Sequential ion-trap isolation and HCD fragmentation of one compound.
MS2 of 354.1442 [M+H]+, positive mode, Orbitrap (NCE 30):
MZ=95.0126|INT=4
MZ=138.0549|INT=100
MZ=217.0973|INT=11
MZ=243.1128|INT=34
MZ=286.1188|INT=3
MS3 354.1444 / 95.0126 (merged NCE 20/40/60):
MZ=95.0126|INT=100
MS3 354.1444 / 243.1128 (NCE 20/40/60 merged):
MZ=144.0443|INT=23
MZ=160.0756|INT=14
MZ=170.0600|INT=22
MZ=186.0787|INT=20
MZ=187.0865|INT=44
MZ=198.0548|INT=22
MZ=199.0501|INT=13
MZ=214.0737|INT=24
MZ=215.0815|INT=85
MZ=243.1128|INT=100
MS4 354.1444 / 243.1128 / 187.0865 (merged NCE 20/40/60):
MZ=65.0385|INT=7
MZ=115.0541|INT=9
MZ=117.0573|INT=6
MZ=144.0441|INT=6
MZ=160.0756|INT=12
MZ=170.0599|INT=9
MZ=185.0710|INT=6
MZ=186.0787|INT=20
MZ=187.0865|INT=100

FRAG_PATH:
C19H20N3O4+, minus C14H17N3O2 gives C5H3O2+
C19H20N3O4+, minus C5H5NO2 gives C14H15N2O2+, minus C3H4O gives C11H11N2O+
1. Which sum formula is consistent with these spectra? C19H19N3O4
2. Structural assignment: CCOc1ccc(-c2ccc(=O)n(CCNC(=O)c3ccco3)n2)cc1
